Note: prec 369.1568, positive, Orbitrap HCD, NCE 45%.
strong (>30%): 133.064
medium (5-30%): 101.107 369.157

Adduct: [M+Na]+
Candidate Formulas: C22H22N2O2 (-1.6 ppm), C12H28FN2O6P (+2.0 ppm), C15H27F4O2P (-2.6 ppm), C16H27ClF4O (-3.1 ppm), C17H25F3N2S (-4.3 ppm); 25 CHNOPSFCl formulas within 5 ppm
Formula: C22H22N2O2
Fragments: 133.064 C9H9O+
Groups: amide, benzene ring
Smiles: CC(C)C(=O)Nc1cccc(NC(=O)Cc2cccc3ccccc23)c1
Name: 2-methyl-N-{3-[(1-naphthylacetyl)amino]phenyl}propanamide
